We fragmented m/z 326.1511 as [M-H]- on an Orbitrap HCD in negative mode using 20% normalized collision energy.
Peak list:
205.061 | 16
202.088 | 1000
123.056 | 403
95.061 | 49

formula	C18H21N3O3
smiles	CC(=NNC(=O)CCC(=O)Nc1ccc(C)c(C)c1)c1ccco1
